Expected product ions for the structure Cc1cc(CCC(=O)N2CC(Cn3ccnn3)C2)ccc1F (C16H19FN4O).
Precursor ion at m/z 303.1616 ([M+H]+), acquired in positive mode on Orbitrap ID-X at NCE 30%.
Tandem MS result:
strong (>30%): 140.081 123.060 [C8H8F+] 303.161 [C16H20FN4O+]
medium (5-30%): 163.091 70.065 [C4H8N+] 137.076 [C9H10F+] 139.097 [C6H11N4+] 56.049 [C3H6N+]
